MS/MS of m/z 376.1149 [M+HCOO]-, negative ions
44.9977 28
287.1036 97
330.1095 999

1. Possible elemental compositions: C16H17N3O5 (-0.4 ppm), C22H15F2N (-1.7 ppm), C11H26ClN3O2S2 (+3.6 ppm); 26 CHNOPSFCl formulas within 5 ppm
2. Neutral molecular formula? C16H17N3O5
3. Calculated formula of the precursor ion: C17H18N3O7-
4. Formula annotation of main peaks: 330.1095 C16H16N3O5-; 287.1036 C15H15N2O4-
5. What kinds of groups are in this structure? amide; alcohol; benzene ring; pyrimidine
6. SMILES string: O=C(Nc1ccn(C2CC(O)C(CO)O2)c(=O)n1)c1ccccc1
7. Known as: N4-Benzoyl-2'-deoxycytidine
8. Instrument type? Orbitrap ID-X
9. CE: 20% (normalized)
